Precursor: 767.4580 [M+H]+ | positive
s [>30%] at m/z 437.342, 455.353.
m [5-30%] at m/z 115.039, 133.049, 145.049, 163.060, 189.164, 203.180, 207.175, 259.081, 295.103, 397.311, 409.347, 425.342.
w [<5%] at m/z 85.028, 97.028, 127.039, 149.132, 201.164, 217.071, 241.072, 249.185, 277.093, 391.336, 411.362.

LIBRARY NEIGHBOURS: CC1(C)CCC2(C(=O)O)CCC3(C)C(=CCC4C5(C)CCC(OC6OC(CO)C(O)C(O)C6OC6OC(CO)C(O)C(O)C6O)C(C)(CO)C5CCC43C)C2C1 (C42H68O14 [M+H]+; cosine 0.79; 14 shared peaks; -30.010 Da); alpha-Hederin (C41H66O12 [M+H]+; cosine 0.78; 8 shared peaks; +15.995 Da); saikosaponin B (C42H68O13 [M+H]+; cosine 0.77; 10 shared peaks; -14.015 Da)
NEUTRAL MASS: 766.4503
FORMULA: C41H66O13
PRECURSOR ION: C41H67O13+
NP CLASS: Terpenoids > Triterpenoids > Oleanane triterpenoids
SMILES: CC1(C)CCC2(C(=O)O)CCC3(C)C(=CCC4C5(C)CCC(OC6OCC(O)C(O)C6OC6OC(CO)C(O)C(O)C6O)C(C)(CO)C5CCC43C)C2C1
NAME: Cauloside C
INSTRUMENT: Orbitrap ID-X
COLLISION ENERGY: 15% (normalized)
